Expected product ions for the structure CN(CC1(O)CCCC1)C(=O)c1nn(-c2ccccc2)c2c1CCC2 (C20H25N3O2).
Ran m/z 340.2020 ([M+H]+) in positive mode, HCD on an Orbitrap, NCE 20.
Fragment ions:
>30%: 229.0974,242.1291,322.1919
5-30%: 112.1120,211.0870
<5%: 340.2024
